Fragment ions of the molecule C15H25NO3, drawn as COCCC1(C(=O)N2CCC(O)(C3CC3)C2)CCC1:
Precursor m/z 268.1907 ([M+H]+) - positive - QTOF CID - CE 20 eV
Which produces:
81.070:405[C6H9+] 83.086:71[C6H11+] 113.097:758[C7H13O+] 141.092:999[C8H13O2+] 218.154:127[C14H20NO+] 236.165:247[C14H22NO2+] 250.181:242[C15H24NO2+] 268.191:116[C15H26NO3+]
